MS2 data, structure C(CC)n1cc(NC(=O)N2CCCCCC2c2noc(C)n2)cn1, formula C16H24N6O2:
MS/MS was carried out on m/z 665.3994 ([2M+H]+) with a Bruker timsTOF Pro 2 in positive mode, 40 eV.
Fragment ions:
98.0970,44  152.0822,2  166.0967,11  182.1295,87  208.1079,100  249.1720,12  333.2035,96
